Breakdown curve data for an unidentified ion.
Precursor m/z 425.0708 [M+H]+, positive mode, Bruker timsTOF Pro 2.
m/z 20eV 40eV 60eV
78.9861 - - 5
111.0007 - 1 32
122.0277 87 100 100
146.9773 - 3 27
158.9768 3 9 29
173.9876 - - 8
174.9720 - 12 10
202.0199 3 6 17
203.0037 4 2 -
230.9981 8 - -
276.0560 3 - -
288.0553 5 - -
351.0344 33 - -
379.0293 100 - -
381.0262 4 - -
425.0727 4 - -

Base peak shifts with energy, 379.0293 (C14H17Cl2N2O4S+) first, then 122.0277 (C3H8NO2S+) at the top of the ramp.
{"fragments": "379.0293 C14H17Cl2N2O4S+, 351.0344 C13H17Cl2N2O3S+, 202.0199 C9H10Cl2N+, 174.9720 C7H5Cl2O+, 158.9768 C7H5Cl2+, 122.0277 C3H8NO2S+", "formula": "C16H22Cl2N2O5S", "smiles": "CCOC(=O)C(c1cc(Cl)cc(Cl)c1)N(CC)C(=O)CN(C)S(C)(=O)=O"}
